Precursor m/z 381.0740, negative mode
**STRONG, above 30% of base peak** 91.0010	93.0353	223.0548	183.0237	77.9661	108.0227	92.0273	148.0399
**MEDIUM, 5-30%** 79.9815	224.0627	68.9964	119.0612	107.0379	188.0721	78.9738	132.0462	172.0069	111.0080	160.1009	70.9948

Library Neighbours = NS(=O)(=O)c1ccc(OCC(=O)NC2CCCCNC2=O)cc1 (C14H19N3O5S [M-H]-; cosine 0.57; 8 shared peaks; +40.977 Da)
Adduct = [M-H]-
Formula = C14H17F3N2O5S
Precursor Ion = C14H16F3N2O5S-
Fragments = 183.0237 C7H7N2O2S-; 91.0010 C3HF2O-; 77.9661 NO2S-
Groups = carboxylic acid, aniline nitrogen, sulfonamide, benzene ring, morpholine, trifluoromethyl
Smiles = CC1(C)CN(c2ccc(S(N)(=O)=O)cc2C(=O)O)CC(C(F)(F)F)O1
Instrument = Bruker timsTOF Pro 2
Collision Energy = 60 eV
Ccs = 184.2
